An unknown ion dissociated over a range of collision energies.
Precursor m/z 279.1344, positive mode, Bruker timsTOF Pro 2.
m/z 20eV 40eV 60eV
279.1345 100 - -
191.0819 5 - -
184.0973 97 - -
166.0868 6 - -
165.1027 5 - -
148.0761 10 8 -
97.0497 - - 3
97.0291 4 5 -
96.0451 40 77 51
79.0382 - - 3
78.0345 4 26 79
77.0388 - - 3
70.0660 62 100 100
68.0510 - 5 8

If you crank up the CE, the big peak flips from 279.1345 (C14H19N2O4+) to 70.0660 (C4H8N+).
What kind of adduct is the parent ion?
[M+H]+
What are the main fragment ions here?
184.0973 C9H14NO3+, 96.0451 C5H6NO+, 78.0345 C5H4N+, 70.0660 C4H8N+
Formula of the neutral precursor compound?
C14H18N2O4
Which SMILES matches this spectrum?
O=C(N1CCC(Oc2ccccn2)C1)C1(O)CCOC1
